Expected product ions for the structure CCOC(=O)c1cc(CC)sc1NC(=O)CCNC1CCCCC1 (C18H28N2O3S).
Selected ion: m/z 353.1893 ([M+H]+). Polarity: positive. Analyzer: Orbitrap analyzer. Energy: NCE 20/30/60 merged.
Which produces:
strong (>30%): 112.1119 [C7H14N+] 196.0427 [C9H10NO2S+] 353.1890 [C18H29N2O3S+]
medium (5-30%): 55.0540 [C4H7+] 83.0851 [C6H11+] 154.0318 [C7H8NOS+]
weak (<5%): 154.1225 [C9H16NO+] 200.0740 [C9H14NO2S+] 242.0846 [C11H16NO3S+] 307.1477 [C16H23N2O2S+]
